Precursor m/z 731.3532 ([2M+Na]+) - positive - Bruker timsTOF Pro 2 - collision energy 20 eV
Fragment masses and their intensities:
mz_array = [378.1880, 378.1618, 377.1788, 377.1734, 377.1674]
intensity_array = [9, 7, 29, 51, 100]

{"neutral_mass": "354.1804", "formula": "C18H22N6O2"}
